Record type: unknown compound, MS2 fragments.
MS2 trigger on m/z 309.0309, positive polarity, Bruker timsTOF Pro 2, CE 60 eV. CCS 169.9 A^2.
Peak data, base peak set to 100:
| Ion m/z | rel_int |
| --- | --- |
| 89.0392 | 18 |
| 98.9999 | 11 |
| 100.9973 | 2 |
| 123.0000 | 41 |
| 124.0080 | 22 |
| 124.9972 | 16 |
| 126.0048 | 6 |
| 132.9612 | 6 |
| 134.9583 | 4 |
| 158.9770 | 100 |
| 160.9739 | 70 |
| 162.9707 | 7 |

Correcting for [M+H]+, the parent compound comes out at 309.0309 - 1.0073 = 308.0236 Da.
Note: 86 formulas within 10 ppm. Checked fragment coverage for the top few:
C13H10Cl2N4O +1.5 ppm, 68%
C9H11ClFN4O3P -1.7 ppm, 68%
C12H10ClN4O2P +2.1 ppm, 68%
C10H11Cl2FN4O2 -2.2 ppm, 68%
C13H18Cl2S2 +3.0 ppm, 65%
C13H10Cl2N4O or C12H10ClN4O2P? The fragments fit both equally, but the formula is C13H10Cl2N4O (+1.5 ppm, RDBE 10).
Product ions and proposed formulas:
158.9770 C7H5Cl2+, loss of C6H6N4O
124.0080 C7H5Cl+, loss of C6H6ClN4O
123.0000 C7H4Cl+, loss of C6H7ClN4O
89.0392 C7H5+, loss of C6H6Cl2N4O
Proposed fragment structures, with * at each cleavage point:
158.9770 *Cc1ccc(Cl)cc1Cl
Final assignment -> 5-[(2,4-dichlorophenyl)methyl]-1-methyl-1H,4H,5H-pyrazolo[3,4-d]pyrimidin-4-one, C13H10Cl2N4O, Cn1ncc2c(=O)n(Cc3ccc(Cl)cc3Cl)cnc21
